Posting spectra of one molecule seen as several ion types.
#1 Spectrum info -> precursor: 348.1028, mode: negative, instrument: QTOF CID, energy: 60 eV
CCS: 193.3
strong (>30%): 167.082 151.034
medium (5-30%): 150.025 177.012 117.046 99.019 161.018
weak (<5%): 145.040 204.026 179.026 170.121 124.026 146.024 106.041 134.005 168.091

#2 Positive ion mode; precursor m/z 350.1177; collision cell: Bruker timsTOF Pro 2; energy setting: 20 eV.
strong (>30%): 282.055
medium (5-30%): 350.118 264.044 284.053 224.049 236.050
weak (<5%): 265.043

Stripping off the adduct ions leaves 349.1101 from 348.1028 as [M-H]-, 349.1104 from 350.1177 as [M+H]+.
Q: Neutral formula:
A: C16H19N3O4S
Q: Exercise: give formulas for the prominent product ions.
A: from the [M+H]+ precursor, 282.055 C11H12N3O4S+; 264.044 C11H10N3O3S+; 236.050 C10H10N3O2S+; 224.049 C9H10N3O2S+
Q: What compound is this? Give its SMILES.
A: Cc1oc(C(N)=O)cc1-c1csc(NC(=O)COC2CCCC2)n1
Q: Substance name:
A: 4-{2-[2-(cyclopentyloxy)acetamido]-1,3-thiazol-4-yl}-5-methylfuran-2-carboxamide
